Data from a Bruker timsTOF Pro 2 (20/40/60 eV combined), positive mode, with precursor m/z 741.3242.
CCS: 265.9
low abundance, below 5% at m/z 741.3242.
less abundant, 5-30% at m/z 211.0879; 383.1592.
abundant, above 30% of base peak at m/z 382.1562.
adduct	[2M+Na]+
formula	C19H25N3O2S
fragments	382.1562 C19H25N3NaO2S+; 211.0879 C8H16N2NaOS+
groups	amide, thioether, benzene ring, indole
smiles	Cc1cc(C)c2cc(C(=O)N3CSCC3C(=O)N(C)C(C)C)[nH]c2c1
